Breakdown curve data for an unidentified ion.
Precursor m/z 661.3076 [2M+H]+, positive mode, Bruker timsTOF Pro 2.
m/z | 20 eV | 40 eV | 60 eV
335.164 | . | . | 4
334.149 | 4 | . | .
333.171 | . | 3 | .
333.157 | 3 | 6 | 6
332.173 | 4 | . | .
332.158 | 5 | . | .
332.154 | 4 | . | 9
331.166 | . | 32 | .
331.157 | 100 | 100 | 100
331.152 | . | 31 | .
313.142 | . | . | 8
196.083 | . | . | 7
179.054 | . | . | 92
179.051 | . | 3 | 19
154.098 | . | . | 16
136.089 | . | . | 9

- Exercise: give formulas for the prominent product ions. 179.051 C10H11OS+
- State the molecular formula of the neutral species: C17H22N4OS
- Structure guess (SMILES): Cc1nnc2n1CC(NC(=O)c1cc3c(s1)CCC(C)C3)CC2
